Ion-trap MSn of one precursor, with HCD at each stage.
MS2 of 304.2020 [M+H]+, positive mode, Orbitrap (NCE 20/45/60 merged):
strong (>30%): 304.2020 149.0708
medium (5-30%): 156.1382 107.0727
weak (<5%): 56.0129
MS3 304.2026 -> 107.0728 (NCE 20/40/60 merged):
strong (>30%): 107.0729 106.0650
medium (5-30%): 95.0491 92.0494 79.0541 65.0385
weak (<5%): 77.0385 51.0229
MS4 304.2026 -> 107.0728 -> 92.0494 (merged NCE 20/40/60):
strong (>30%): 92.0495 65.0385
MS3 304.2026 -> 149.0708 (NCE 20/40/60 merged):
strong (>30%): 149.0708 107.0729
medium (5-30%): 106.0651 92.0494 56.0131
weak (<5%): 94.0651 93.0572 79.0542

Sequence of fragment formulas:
C17H26N3O2+ -(C10H17N2O2)-> C7H9N+ -(CH3)-> C6H6N+
C17H26N3O2+ -(C9H17NO)-> C8H9N2O+
Assigned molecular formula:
C17H25N3O2
Structure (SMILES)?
O=C(NCc1cncc(C)c1)N1CCCC2(CCOCC2)C1
